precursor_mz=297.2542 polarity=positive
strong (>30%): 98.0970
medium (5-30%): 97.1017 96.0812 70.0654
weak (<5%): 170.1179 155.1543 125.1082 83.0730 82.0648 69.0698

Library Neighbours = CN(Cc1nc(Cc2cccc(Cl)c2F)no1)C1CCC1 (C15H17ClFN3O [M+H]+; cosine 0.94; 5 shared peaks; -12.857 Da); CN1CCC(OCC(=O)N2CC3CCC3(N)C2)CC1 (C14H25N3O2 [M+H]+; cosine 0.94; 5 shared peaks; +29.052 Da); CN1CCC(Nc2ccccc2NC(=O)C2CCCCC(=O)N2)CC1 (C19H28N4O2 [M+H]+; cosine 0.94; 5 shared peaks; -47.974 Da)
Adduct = [M+H]+
Formula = C17H32N2O2
Fragments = 98.0970 C6H12N+; 97.1017 C7H13+; 96.0812 C6H10N+; 83.0730 C5H9N+; 70.0654 C4H8N+
Smiles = CCC(OC1CCCC(C)C1)C(=O)NC1CCN(C)CC1
Instrument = Bruker timsTOF Pro 2
Collision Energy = 60 eV
Ccs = 180.7
